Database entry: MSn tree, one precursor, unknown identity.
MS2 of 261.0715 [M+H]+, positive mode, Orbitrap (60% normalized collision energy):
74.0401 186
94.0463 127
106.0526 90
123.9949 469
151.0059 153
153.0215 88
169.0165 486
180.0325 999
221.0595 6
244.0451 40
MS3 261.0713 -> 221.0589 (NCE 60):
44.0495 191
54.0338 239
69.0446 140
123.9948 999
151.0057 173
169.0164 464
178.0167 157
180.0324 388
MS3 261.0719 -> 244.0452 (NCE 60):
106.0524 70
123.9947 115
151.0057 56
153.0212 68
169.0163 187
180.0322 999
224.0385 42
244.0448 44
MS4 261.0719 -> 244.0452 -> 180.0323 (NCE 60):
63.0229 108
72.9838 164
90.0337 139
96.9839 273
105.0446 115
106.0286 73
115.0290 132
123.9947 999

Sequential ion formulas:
C10H12ClF2N4+ -(F2H2)-> C10H10ClN4+
C10H12ClF2N4+ -(H3N)-> C10H9ClF2N3+ -(C2H2F2)-> C8H7ClN3+
FORMULA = C10H11ClF2N4
SMILES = Cc1nc(NCC(F)(F)CN)c(Cl)cc1C#N
